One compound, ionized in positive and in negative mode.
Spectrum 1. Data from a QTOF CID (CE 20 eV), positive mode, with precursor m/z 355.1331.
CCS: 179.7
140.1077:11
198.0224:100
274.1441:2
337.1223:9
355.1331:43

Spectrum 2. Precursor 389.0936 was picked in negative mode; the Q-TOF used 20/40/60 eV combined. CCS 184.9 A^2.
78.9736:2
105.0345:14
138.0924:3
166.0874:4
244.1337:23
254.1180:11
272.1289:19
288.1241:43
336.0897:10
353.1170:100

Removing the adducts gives 354.1258 from 355.1331 as [M+H]+; 354.1242 from 389.0936 as [M+Cl]-.
- So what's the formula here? C16H22N2O5S
- Exercise: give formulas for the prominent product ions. from the [M+Cl]- precursor, 353.1170 C16H21N2O5S-, 272.1289 C16H18NO3-, 254.1180 C16H16NO2-, 244.1337 C15H18NO2-, 105.0345 C7H5O-
- Elucidated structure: NS(=O)(=O)Cc1cccc(C(=O)N2CCCCC2CCC(=O)O)c1
